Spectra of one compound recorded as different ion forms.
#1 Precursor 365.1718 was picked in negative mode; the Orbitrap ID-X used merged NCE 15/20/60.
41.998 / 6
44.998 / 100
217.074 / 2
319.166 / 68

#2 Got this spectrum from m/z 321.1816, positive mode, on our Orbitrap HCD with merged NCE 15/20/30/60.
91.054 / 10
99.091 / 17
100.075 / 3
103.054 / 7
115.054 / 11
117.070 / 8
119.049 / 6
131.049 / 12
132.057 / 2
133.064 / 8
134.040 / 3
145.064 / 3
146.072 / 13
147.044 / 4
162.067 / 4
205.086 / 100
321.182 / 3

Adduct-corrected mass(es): 320.1736 from 365.1718 as [M+HCOO]-, 320.1743 from 321.1816 as [M+H]+.
{"formula": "C17H24N2O4", "fragments": "from the [M+H]+ precursor, 205.086 C12H13O3+; 146.072 C10H10O+; 131.049 C9H7O+; 115.054 C9H7+; 99.091 C5H11N2+", "smiles": "C=CCc1cc(C(=O)NCCCC(=O)NC)cc(OC)c1OC"}
